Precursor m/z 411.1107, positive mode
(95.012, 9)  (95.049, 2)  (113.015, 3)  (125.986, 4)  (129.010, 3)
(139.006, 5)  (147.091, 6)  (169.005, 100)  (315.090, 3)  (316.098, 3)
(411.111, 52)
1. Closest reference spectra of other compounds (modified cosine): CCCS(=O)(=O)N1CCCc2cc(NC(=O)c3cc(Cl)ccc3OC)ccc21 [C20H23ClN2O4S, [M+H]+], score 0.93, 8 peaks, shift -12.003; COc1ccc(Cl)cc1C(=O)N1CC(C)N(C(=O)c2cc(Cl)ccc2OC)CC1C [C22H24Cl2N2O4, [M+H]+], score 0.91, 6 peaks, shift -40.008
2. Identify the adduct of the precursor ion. [M+H]+
3. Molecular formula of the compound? C22H19ClN2O4
4. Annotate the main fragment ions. 169.005 C8H6ClO2+, 147.091 C9H11N2+, 95.012 C5H3O2+
5. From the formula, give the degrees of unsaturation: 14
6. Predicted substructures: amide, methoxy, benzene ring, furan, aryl chloride
7. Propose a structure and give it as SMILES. COc1ccc(Cl)cc1C(=O)Nc1ccc2c(c1)CCCN2C(=O)c1ccco1
8. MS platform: Orbitrap ID-X
9. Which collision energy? NCE 20/30/45/60 merged
